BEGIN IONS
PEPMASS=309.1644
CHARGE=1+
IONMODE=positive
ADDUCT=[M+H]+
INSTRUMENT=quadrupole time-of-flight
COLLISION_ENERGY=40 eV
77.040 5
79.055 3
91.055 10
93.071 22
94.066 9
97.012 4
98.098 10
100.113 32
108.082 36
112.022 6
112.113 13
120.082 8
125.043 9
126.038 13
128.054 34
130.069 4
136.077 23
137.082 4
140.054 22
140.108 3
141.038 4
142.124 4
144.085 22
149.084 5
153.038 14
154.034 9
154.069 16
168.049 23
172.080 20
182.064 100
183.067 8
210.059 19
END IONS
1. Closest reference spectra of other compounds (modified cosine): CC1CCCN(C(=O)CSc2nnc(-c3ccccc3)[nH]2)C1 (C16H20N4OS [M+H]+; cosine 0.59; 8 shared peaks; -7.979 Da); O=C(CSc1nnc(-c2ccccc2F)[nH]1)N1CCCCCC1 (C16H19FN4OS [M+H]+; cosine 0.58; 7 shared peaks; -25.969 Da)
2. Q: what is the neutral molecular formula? C16H24N2O2S
3. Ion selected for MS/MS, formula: C16H25N2O2S+
4. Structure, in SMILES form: CC1CCN(C(=O)CSCc2noc3c2CCCC3)CC1
